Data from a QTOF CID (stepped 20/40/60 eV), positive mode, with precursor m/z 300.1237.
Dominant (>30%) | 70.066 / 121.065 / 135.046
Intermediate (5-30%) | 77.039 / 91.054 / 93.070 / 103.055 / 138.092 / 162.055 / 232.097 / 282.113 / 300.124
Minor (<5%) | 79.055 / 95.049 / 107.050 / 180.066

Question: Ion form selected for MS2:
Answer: [M+H]+
Question: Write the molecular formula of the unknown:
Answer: C17H17NO4
Question: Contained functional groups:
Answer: carboxylic acid; amide; benzene ring; pyrrolidine; furan
Question: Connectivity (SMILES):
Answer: O=C(O)c1cccc(CC(=O)N2CCCC2c2ccco2)c1
Question: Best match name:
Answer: 3-{2-[2-(furan-2-yl)pyrrolidin-1-yl]-2-oxoethyl}benzoic acid
